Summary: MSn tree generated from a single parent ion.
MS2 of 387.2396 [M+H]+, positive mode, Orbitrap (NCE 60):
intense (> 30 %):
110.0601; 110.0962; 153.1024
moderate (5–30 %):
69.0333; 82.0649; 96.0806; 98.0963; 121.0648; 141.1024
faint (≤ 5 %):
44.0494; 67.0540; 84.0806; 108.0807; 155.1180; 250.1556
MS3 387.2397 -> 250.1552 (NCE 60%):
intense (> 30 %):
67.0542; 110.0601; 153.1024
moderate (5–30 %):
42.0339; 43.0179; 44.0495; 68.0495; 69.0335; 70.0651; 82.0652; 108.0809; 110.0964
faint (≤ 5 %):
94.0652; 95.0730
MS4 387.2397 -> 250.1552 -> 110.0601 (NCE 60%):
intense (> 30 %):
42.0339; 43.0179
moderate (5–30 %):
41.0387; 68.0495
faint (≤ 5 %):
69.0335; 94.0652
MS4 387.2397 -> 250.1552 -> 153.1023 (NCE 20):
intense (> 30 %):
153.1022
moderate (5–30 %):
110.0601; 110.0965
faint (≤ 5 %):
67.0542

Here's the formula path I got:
C21H31N4O3+ -(C8H11NO)-> C13H20N3O2+ -(C7H12N2O)-> C6H8NO+
C21H31N4O3+ -(C8H11NO)-> C13H20N3O2+ -(C5H7NO)-> C8H13N2O+
- What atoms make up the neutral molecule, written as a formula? C21H30N4O3
- SMILES: Cc1nc(CN2CCC(CNC(=O)NCc3cccc(CO)c3)CC2)oc1C
